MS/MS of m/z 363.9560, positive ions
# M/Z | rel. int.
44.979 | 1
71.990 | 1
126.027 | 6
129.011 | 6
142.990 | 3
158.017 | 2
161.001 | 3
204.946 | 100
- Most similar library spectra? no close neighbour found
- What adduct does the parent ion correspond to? [M+H]+
- Neutral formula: C11H8BrF2N3O2S
- Functional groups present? amide, benzene ring, aryl fluoride, aryl bromide
- Structure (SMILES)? NC(=O)c1c(OCc2c(F)cc(Br)cc2F)nsc1N
- Instrument: Orbitrap ID-X
- CE: NCE 60
